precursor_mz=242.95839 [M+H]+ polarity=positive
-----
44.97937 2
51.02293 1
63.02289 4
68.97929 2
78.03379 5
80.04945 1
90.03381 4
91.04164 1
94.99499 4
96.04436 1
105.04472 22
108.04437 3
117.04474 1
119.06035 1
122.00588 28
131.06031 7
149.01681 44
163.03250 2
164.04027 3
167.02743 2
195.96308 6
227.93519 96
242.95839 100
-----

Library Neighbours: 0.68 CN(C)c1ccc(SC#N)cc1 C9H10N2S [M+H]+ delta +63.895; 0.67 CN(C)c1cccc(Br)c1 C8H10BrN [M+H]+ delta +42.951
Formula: C8H7BrN2S
Smiles: CSc1nc2ccc(Br)cc2[nH]1
Instrument: Orbitrap ID-X, MSn scans merged into one pseudo-MS2
Collision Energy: merged NCE 15/20/40/45/60
